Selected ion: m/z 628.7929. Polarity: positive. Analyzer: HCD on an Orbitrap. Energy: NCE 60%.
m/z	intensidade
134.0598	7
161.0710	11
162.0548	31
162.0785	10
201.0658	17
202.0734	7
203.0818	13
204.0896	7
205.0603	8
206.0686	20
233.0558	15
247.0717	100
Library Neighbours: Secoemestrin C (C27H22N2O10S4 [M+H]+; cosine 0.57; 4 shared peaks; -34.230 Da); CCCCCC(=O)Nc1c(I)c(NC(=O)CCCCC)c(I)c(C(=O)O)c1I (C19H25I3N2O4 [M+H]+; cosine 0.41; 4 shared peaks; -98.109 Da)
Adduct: [M+H]+
Formula: C12H11I3N2O4
Precursor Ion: C12H12I3N2O4+
Rdbe: 7
Class: Benzoic acids and derivatives
Smiles: CC(=O)Nc1c(I)c(C(=O)O)c(I)c(N(C)C(C)=O)c1I
Name: Metrizoic acid
